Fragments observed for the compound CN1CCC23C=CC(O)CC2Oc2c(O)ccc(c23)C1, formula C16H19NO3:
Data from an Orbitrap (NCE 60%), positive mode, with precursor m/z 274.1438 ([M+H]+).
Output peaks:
m/z	55.0176	58.0648	171.0800	181.0644	184.0515	199.0751
norm. int.	40	19	25	21	100	91
ion	C3H3O+	C3H8N+	C12H11O+	C13H9O+	C12H8O2+	C13H11O2+
